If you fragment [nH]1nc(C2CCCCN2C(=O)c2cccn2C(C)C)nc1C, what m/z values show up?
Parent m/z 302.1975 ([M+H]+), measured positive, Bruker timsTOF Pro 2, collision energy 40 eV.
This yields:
> 30 % at m/z 136.0768 [C8H10NO+], 94.0293 [C5H4NO+].
5–30 % at m/z 193.1094 [C9H13N4O+], 150.1038 [C8H12N3+].
≤ 5 % at m/z 176.0829 [C9H10N3O+], 148.0878 [C8H10N3+], 122.0719 [C6H8N3+].
CCS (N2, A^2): 170.7
